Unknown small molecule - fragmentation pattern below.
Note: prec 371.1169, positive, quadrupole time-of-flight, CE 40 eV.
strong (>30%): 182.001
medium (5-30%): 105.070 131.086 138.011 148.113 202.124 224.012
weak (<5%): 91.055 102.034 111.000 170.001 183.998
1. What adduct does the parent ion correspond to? [M+H]+
2. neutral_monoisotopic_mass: 370.1084
3. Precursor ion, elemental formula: C20H20ClN2O3+
4. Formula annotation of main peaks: 182.001 C8H5ClNO2+; 148.113 C10H14N+; 138.011 C7H5ClN+; 131.086 C10H11+; 105.070 C8H9+
5. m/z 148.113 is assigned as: C10H14N+
6. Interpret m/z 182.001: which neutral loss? C12H15NO
7. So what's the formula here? C20H19ClN2O3
8. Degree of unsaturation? 12
9. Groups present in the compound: amide; benzene ring; aryl chloride
10. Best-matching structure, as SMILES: O=C(CCn1c(=O)oc2cc(Cl)ccc21)N1CCCc2ccccc2C1
